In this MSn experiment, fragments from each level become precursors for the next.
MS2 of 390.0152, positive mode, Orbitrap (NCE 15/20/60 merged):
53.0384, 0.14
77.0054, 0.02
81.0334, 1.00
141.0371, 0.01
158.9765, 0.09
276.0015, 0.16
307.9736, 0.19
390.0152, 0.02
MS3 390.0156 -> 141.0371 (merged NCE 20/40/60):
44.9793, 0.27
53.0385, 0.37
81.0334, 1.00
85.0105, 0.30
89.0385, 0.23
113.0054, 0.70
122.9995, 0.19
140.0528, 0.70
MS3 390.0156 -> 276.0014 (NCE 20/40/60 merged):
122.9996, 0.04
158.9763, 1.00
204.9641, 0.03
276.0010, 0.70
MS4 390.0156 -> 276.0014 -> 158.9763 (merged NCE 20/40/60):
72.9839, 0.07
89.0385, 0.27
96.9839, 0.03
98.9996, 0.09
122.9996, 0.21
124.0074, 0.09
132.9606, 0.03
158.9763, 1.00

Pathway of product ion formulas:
C16H18Cl2NO2S2+ -(C9H9Cl2NOS)-> C7H9OS+
C16H18Cl2NO2S2+ -(C5H6OS)-> C11H12Cl2NOS+ -(C4H7NOS)-> C7H5Cl2+
How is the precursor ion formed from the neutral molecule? [M+H]+. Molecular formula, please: C16H17Cl2NO2S2. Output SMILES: O=C(CSCc1c(Cl)cccc1Cl)NCCSCc1ccco1.
